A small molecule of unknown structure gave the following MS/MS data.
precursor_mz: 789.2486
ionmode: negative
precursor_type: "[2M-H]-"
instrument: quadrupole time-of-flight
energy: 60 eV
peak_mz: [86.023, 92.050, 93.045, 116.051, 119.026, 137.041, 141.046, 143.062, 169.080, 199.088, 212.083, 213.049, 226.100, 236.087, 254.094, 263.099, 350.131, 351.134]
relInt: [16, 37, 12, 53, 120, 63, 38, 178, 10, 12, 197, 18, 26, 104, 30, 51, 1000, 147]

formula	C21H18FN3O4
groups	carboxylic acid, amide, benzene ring, morpholine, pyrazole, aryl fluoride
smiles	O=C(O)c1cc(C(=O)N2CCOC(c3ccccc3F)C2)n(-c2ccccc2)n1
